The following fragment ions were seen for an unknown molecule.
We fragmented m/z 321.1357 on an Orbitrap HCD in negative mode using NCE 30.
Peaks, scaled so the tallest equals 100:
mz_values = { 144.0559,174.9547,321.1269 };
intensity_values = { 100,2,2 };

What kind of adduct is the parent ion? [M-H]-
Anyone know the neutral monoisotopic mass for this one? 322.1430
Which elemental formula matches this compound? C18H18N4O2
Elucidated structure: COc1ccc(C(=O)NCCn2ccnc2-c2cccnc2)cc1
